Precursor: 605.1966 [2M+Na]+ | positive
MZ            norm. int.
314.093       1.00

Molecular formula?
C14H17N3O2S
Instrument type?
Bruker timsTOF Pro 2
CE:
20/40/60 eV combined
CCS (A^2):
256.5
